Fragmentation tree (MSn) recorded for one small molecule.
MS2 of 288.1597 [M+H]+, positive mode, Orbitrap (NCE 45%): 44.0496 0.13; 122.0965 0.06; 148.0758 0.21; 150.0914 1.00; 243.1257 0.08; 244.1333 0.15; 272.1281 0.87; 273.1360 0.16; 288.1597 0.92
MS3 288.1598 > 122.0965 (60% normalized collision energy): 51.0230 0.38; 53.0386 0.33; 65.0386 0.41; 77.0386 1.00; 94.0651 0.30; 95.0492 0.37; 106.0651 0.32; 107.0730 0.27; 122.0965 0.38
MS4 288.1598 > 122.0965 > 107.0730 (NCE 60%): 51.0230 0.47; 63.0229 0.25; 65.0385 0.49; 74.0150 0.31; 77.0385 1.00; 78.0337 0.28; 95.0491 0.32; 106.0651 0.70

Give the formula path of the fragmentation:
C17H22NO3+ -(C9H10O3)-> C8H12N+ -(CH3)-> C7H9N+
1. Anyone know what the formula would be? C17H21NO3
2. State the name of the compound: D7-Mesembrenone
3. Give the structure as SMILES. C1CC2(c3ccc(OC)c(OC)c3)CCC(=O)C=C2N1C
